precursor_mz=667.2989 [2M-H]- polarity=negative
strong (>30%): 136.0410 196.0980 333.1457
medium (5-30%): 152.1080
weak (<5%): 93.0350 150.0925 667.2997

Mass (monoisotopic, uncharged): 334.1529
Assigned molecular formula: C17H22N2O5
Annotated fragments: 333.1457 C17H21N2O5-, 196.0980 C10H14NO3-, 152.1080 C9H14NO-, 136.0410 C7H6NO2-
Detected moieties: carboxylic acid, amide, benzene ring, piperidine
Resolved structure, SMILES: CC1CCCN(C(=O)CCOc2ccc(C(N)=O)cc2)C1C(=O)O
Substance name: 1-[3-(4-carbamoylphenoxy)propanoyl]-3-methylpiperidine-2-carboxylic acid
Instrument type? Bruker timsTOF Pro 2
CE: stepped 20/40/60 eV
CCS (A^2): 244.3
